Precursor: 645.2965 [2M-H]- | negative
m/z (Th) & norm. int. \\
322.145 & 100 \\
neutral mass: 323.1521
formula: C20H21NO3
precursor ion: C40H41N2O6-
fragments: 322.145 C20H20NO3-
instrument: Bruker timsTOF Pro 2
collision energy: 20 eV
ccs: 246.1
